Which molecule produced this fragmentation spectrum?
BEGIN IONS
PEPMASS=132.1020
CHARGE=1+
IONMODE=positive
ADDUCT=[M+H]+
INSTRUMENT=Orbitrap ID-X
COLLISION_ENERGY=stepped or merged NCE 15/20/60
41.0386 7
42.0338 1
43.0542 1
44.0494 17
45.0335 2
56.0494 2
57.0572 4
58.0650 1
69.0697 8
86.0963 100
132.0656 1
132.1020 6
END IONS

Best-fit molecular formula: C6H13NO2. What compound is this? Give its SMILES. OC(=O)C(N)C(C)CC. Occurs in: Caenorhabditis elegans, Homo sapiens, Escherichia coli, Vicia faba and others.
